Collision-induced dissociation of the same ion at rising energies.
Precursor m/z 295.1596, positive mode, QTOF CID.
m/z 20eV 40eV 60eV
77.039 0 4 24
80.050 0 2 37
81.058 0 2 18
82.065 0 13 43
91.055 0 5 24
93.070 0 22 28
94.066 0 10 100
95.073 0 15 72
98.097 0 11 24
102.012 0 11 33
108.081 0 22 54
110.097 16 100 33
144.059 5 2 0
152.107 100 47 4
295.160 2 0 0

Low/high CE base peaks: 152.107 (C9H14NO+) / 94.066 (C6H8N+).
- Which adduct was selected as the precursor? [M+H]+
- Assign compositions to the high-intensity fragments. 152.107 C9H14NO+, 110.097 C7H12N+, 108.081 C7H10N+, 102.012 C2H4N3S+, 98.097 C6H12N+, 95.073 C6H9N+, 94.066 C6H8N+, 82.065 C5H8N+
- Top-ranked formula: C14H22N4OS
- In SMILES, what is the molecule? n1ncn(C(C)C)c1SC(C)c1ncc(C(C)(C)C)o1
- Name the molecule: 3-{[1-(5-tert-butyl-1,3-oxazol-2-yl)ethyl]sulfanyl}-4-(propan-2-yl)-4H-1,2,4-triazole
